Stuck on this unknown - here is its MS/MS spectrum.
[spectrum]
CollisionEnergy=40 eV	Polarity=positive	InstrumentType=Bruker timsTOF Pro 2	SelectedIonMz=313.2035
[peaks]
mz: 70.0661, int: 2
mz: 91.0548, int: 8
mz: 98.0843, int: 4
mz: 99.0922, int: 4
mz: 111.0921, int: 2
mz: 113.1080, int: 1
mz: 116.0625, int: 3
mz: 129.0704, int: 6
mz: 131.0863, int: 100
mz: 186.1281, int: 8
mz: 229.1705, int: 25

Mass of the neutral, [M+H]+ basis: 313.2035 - 1.0073 = 312.1962 Da
Formula: C18H24N4O, +3.9 ppm, RDBE 9 (one of 18 candidates at 10 ppm).
Which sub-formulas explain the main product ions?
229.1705 C15H21N2+, loss of C3H4N2O
186.1281 C13H16N+, loss of C5H9N3O
131.0863 C10H11+, loss of C8H14N4O
129.0704 C10H9+, loss of C8H16N4O
91.0548 C7H7+, loss of C11H18N4O; benzyl/tropylium
The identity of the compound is c1cccc2c1CCC2CN1CCN(C)C(c2nc(C)no2)C1, formula C18H24N4O.
